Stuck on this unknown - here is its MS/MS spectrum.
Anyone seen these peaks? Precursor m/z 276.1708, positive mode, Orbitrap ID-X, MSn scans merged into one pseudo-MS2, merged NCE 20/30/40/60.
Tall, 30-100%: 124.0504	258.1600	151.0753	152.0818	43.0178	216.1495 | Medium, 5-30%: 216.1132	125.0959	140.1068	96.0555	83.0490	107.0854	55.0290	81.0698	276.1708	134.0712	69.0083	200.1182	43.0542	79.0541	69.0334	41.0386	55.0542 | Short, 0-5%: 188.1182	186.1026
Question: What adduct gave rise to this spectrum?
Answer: [M+H]+
Question: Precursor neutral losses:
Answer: H2O (water) to 258.1600
Question: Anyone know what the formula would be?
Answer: C15H21N3O2
Question: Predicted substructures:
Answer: amide; furan; pyrazole
Question: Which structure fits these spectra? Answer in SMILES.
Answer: CCc1[nH]nc(NC(=O)c2cc(C(C)C)oc2C)c1C
